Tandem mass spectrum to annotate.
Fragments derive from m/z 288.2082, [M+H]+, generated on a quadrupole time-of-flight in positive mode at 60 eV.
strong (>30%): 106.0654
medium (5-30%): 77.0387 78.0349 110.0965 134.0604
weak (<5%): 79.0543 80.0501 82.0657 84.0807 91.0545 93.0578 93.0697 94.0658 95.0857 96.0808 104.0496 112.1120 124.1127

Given [M+H]+, one obtains M = 288.2082 - 1.0073 = 287.2009 Da.
Q: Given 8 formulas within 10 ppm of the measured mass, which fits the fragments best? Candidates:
C14H26FN3O2 +0.1 ppm, 23%
C15H30NO2P -1.7 ppm, 19%
C17H25N3O +4.0 ppm, 100%
C14H29N3OS -7.7 ppm, 19%
C10H22FN9 +9.4 ppm, 92%
Record: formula C17H25N3O; mass accuracy +4.0 ppm; RDBE 7; chosen by fragment support.
Main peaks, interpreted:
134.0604 C8H8NO+, loss of C9H18N2
110.0965 C7H12N+, loss of C10H14N2O
106.0654 C7H8N+, loss of C10H18N2O
96.0808 C6H10N+, loss of C11H16N2O
95.0857 C7H11+, loss of C10H15N3O
80.0501 C5H6N+, loss of C12H20N2O
79.0543 C6H7+, loss of C11H19N3O
78.0349 C5H4N+, loss of C12H22N2O
77.0387 C6H5+, loss of C11H21N3O
Portions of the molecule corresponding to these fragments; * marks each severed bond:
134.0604 *C(=O)CCc1ccncc1
110.0965 *CC1CN(C)CCC1*
106.0654 *CCc1ccncc1
96.0808 *C1CCN(C)CC1*
Solution: 1-(6-methyl-decahydro-1,6-naphthyridin-1-yl)-3-(pyridin-4-yl)propan-1-one (C17H25N3O), SMILES CN1CCC2C(CCCN2C(=O)CCc2ccncc2)C1.
